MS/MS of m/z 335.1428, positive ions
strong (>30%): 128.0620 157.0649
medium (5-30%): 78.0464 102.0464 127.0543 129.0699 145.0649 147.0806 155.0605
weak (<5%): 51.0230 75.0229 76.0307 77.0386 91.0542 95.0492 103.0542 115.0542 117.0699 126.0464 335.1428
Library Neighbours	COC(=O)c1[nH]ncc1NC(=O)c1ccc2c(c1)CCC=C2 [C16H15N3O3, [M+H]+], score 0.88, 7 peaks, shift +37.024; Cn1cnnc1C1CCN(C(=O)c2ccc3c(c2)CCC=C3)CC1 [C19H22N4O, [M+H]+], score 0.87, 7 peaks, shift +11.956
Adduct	[M+H]+
Formula	C17H22N2O3S
Smiles	CNS(=O)(=O)C1CCN(C(=O)c2ccc3c(c2)CCC=C3)CC1
Instrument	Orbitrap ID-X, MSn scans merged into one pseudo-MS2
Collision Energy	merged NCE 20/30/40/60
